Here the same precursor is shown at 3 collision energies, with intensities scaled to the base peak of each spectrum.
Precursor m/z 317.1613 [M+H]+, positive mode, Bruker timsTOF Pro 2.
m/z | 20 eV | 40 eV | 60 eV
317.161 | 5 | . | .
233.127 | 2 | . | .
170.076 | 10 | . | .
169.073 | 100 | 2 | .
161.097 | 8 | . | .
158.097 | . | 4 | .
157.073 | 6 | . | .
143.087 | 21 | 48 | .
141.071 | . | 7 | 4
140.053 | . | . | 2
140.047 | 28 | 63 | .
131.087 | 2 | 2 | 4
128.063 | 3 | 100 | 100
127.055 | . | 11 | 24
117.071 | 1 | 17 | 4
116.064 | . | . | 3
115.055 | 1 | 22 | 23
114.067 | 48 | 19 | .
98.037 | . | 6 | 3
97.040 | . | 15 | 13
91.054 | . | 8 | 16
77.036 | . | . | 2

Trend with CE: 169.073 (C6H9N4O2+) dominant early, 128.063 (C10H8+) dominant late.
FORMULA	C16H20N4O3
SMILES	Cc1nc(CNC(=O)NCC2CCOC2c2ccccc2)no1
NAME	3-[(5-methyl-1,2,4-oxadiazol-3-yl)methyl]-1-{[(2R,3S)-2-phenyloxolan-3-yl]methyl}urea
